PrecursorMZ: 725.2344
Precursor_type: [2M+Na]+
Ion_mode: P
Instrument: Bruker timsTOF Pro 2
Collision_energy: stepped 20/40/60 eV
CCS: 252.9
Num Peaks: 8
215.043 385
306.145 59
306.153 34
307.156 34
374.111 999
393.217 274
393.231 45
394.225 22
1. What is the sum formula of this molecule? C19H17N3O4
2. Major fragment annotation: 374.111 C19H17N3NaO4+
3. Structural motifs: carboxylic acid, amide, benzene ring, imidazole
4. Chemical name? 2-[2-(2-oxo-2,3-dihydro-1H-1,3-benzodiazol-1-yl)acetyl]-1,2,3,4-tetrahydroisoquinoline-3-carboxylic acid
5. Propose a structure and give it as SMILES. O=C(O)C1Cc2ccccc2CN1C(=O)Cn1c(=O)[nH]c2ccccc21
